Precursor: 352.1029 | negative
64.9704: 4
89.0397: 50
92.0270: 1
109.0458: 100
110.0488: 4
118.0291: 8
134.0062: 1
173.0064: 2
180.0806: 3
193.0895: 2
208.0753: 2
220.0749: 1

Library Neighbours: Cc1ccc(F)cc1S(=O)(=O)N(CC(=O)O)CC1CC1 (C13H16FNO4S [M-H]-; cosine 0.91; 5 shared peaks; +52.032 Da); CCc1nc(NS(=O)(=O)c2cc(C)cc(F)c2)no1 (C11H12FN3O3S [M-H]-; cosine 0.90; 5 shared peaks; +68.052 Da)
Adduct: [M-H]-
Formula: C17H20FNO4S
Fragments: 109.0458 C7H6F-; 89.0397 C7H5-; 64.9704 HO2S-
Groups: methoxy, sulfonamide, benzene ring, aryl fluoride
Smiles: COCC(NS(=O)(=O)c1cccc(C)c1F)c1cccc(OC)c1
Instrument: Bruker timsTOF Pro 2
Collision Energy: 60 eV
Ccs: 176.6
